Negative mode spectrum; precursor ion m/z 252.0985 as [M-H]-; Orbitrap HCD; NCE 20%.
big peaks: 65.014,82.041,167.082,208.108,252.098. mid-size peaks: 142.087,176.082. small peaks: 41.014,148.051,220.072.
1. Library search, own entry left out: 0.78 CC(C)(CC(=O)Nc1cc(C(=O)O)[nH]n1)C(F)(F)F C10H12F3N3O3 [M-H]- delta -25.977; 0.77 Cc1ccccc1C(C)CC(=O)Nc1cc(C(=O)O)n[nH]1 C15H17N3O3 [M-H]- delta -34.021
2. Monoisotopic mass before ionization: 253.1063
3. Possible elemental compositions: C6H16ClN7O2 (+1.5 ppm), C11H15N3O4 (-1.9 ppm), C12H16FN3S (+3.5 ppm), C11H21ClFNS (-3.8 ppm); 5 CHNOPSFCl formulas within 5 ppm
4. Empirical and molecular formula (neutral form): C11H15N3O4
5. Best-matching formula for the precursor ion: C11H14N3O4-
6. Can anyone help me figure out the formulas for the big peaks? 208.108 C10H14N3O2-; 176.082 C9H10N3O-; 142.087 C7H12NO2-; 82.041 C3H4N3-; 65.014 C3HN2-
7. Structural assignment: COC1(CC(=O)Nc2cc(C(=O)O)[nH]n2)CCC1
